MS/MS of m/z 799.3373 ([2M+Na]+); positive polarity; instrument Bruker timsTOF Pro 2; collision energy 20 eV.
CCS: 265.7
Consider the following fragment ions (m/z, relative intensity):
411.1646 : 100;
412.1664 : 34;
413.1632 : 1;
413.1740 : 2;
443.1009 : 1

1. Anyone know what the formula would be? C19H24N4O5
